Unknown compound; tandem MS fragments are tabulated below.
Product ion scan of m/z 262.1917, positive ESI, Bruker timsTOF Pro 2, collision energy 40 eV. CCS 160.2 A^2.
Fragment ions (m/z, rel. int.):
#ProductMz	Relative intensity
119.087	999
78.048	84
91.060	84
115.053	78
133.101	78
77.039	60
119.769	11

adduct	[M+H]+
formula	C15H23N3O
groups	tertiary amine, urea, benzene ring
smiles	Cc1ccc(CN2CCCN(C(N)=O)CC2)c(C)c1
